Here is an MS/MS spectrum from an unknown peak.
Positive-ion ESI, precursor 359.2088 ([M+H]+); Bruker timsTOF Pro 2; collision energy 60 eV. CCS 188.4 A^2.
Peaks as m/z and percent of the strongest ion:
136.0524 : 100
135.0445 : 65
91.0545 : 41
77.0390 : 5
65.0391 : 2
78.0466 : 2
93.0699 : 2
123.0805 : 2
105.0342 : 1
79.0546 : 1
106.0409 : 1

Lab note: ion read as [M+H]+, so M = 359.2088 - 1.0073 = 358.2015 Da.
Q: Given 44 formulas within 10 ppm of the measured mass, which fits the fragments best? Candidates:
C16H27FN4O4 -0.3 ppm, 100%
C12H26N10OS +1.0 ppm, 100%
C19H26N4O3 +2.9 ppm, 100%
Tie-break: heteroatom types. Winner C19H26N4O3 (+2.9 ppm, RDBE 9); runner-up C16H27FN4O4 needs more element kinds.
Taking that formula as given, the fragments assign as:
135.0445 C8H7O2+, loss of C11H20N4O
91.0545 C7H7+, loss of C12H20N4O3; benzyl/tropylium
77.0390 C6H5+, loss of C13H22N4O3; phenyl
Cleaved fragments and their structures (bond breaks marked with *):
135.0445 *c1cccc(OC)c1OC
Our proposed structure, COc1cccc(CN2CC(C(N)=O)C(c3cnn(C)c3C)C2)c1OC, matches the formula C19H26N4O3.
Heads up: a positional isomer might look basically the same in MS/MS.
